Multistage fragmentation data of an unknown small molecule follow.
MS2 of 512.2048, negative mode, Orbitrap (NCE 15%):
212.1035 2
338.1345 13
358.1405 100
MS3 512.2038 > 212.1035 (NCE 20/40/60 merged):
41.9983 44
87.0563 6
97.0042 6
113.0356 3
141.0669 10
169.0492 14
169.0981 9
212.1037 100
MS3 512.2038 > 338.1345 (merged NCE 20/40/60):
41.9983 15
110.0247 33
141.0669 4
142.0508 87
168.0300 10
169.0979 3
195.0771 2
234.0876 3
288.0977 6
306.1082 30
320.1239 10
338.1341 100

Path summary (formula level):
C23H31FN3O9- -(C14H17FO6)-> C9H14N3O3-
C23H31FN3O9- -(C8H11FO3)-> C15H20N3O6-
{"adduct": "[M+HCOO]-", "formula": "C22H30FN3O7", "smiles": "COC(=O)CC(NC(=O)C(C)NC(=O)C(NC(=O)OCc1ccccc1)C(C)C)C(=O)CF"}
